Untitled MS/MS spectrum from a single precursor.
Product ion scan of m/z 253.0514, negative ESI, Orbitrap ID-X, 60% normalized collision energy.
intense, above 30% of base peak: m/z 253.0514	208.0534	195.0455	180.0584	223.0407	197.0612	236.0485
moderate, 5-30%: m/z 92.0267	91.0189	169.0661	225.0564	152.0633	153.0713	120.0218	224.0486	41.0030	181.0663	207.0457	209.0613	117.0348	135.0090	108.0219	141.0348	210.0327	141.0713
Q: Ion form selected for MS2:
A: [M-H]-
Q: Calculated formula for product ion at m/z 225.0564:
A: C14H9O3-
Q: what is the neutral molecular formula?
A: C15H10O4
Q: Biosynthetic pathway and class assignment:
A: Shikimates and Phenylpropanoids; Flavonoids; Flavonols
Q: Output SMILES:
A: c1ccc(-c2oc3cc(O)ccc3c(=O)c2O)cc1
Q: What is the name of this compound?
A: 3,7-dihydroxyflavone
Q: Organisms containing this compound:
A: Zuccagnia punctata
